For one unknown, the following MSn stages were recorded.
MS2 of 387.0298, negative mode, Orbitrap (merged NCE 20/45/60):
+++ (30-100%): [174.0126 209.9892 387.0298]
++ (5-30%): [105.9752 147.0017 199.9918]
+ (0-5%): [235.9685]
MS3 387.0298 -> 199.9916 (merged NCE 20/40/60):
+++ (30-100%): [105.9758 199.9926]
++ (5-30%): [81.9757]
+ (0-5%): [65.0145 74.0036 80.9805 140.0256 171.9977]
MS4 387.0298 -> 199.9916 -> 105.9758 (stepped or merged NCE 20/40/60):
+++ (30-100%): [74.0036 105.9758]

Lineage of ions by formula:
C15H11ClF3N4OS- -(C6H9ClF3N)-> C9H2N3OS-
How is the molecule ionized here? [M-H]-
Which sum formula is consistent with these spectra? C15H12ClF3N4OS
Structure, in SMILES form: O=C(Nc1cnc(-c2ccc(Cl)s2)nc1)N1CC2CC2(C(F)(F)F)C1
